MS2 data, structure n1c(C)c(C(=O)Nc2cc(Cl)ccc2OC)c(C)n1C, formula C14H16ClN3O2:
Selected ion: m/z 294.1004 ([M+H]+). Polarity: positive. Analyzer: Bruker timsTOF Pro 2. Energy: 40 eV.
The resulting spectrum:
strong (>30%): 137.0719
medium (5-30%): 110.0847 [C6H10N2+] 111.0925 [C6H11N2+] 168.9933 [C7H4ClNO2+] 227.0821 [C13H11N2O2+] 262.0744 [C13H13ClN3O+]
weak (<5%): 70.0655 93.0578 [C6H7N+] 109.0769 [C6H9N2+] 166.0060 [C8H5ClNO+]
CCS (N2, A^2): 172.3
